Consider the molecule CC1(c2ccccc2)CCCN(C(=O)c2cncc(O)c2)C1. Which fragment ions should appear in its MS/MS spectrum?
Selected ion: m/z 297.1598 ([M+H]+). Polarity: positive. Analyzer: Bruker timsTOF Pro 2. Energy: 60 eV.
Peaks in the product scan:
68.050 18
78.034 16
91.054 75
94.029 34
95.037 31
96.045 100
105.070 12
115.054 20
117.070 17
124.040 83
128.062 7
129.070 18
131.086 21
151.050 9
158.097 11
159.104 21
174.128 6
Collision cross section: 171.1
